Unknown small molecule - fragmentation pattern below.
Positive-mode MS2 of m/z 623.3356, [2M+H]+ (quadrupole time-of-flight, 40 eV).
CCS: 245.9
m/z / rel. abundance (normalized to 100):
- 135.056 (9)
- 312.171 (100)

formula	C18H21N3O2
smiles	c1ccc(OC)c2c1CCN(C(=O)c1ccc(NC)nc1)CC2
